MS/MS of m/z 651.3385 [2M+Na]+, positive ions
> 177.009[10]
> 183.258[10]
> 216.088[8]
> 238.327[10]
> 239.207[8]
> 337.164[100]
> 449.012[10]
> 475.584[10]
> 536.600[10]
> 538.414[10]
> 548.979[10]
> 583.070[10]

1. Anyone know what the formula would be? C17H22N4O2
2. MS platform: Bruker timsTOF Pro 2
3. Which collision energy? 40 eV
4. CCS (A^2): 235.9
